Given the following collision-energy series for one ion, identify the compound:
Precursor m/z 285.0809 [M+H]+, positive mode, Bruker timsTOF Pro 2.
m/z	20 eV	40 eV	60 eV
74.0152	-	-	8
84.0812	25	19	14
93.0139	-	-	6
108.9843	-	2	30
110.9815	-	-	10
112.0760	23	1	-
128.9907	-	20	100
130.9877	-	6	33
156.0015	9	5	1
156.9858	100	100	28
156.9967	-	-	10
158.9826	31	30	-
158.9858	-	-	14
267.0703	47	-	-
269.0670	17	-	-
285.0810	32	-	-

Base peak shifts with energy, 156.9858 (C7H3ClFO+) first, then 128.9907 (C6H3ClF+) at the top of the ramp.
Which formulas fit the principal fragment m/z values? 267.0703 C13H13ClFN2O+; 156.9858 C7H3ClFO+; 128.9907 C6H3ClF+; 112.0760 C6H10NO+; 108.9843 C6H2Cl+; 84.0812 C5H10N+. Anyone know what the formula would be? C13H14ClFN2O2. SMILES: C1(=O)NCCCCC1NC(=O)c1ccc(F)cc1Cl. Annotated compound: 2-chloro-4-fluoro-N-(2-oxoazepan-3-yl)benzamide.
